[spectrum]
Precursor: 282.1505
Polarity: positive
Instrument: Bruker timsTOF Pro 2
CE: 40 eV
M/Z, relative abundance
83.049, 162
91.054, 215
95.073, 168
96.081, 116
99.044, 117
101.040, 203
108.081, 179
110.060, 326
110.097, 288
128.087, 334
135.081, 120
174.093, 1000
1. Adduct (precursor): [M+H]+
2. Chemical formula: C15H20FNO3
3. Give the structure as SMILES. Cc1cccc(OCCN2CCC(CF)(C(=O)O)C2)c1
